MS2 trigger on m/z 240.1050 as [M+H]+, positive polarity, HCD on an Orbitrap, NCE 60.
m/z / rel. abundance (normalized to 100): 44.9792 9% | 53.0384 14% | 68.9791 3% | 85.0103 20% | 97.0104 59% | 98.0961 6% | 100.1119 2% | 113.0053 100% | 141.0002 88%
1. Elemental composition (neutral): C12H17NO2S
2. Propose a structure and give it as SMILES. CC1CCCCN1Cc1ccc(C(=O)O)s1
3. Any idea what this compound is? 5-[(2-methylpiperidin-1-yl)methyl]thiophene-2-carboxylic acid
